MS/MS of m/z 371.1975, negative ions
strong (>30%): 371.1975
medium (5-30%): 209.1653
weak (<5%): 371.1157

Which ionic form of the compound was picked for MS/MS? [M-H]-. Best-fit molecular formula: C21H28N2O4. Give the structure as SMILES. O=C(O)c1ccc(CC(=O)N2CCC(NC(=O)C3CCCCC3)CC2)cc1. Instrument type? Orbitrap ID-X. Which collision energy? NCE 20%.
